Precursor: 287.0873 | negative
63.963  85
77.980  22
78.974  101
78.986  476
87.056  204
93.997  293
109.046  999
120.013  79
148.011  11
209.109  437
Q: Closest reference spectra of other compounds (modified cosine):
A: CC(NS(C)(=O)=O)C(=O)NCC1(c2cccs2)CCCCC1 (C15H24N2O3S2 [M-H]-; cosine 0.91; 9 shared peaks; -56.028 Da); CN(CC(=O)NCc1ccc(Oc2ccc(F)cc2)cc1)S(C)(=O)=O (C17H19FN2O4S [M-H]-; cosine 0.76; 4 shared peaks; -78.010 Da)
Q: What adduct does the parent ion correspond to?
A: [M-H]-
Q: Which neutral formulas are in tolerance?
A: C12H17FN2O3S (+0.6 ppm), C20H13FO (-1.6 ppm), C11H22ClFO3S (-5.7 ppm), C12H12N6O3 (-8.7 ppm), C9H21O8P (-9.8 ppm); 47 CHNOPSFCl formulas within 10 ppm
Q: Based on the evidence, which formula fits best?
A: C12H17FN2O3S
Q: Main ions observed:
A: 209.109 C11H14FN2O-; 120.013 C3H6NO2S-; 109.046 C7H6F-; 93.997 CH4NO2S-; 87.056 C3H7N2O-; 78.986 CH3O2S-; 78.974 HNO2S-; 63.963 O2S-
Q: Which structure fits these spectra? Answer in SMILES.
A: CC(NS(C)(=O)=O)C(=O)NCCc1ccc(F)cc1
Q: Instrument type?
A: Bruker timsTOF Pro 2
Q: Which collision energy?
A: 40 eV
Q: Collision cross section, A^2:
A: 173.0
